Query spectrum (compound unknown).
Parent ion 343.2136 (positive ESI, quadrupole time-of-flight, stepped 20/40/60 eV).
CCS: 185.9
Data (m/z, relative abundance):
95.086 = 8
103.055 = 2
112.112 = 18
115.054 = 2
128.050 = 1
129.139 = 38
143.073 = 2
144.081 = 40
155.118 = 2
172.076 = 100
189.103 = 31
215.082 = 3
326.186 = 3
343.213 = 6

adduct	[M+H]+
formula	C19H26N4O2
smiles	Cn1c(=O)c(CNC(=O)NC(CN)C2CCCC2)cc2ccccc21
